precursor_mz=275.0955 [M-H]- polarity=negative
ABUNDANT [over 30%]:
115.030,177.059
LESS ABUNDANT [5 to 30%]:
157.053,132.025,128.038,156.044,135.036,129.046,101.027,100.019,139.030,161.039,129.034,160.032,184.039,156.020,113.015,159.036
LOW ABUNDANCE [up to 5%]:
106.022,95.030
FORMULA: C13H13FN4O2
FRAGMENTS: 177.059 C8H6FN4-; 156.044 C10H6NO-; 132.025 C8H3FN-; 129.046 C8H5N2-; 128.038 C8H4N2-
NAME: (2R)-N-[3-fluoro-2-(1H-1,2,4-triazol-3-yl)phenyl]oxolane-2-carboxamide
SMILES: C1(C(=O)Nc2cccc(F)c2-c2nc[nH]n2)CCCO1
INSTRUMENT: Bruker timsTOF Pro 2
COLLISION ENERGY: 60 eV
CCS: 157.9
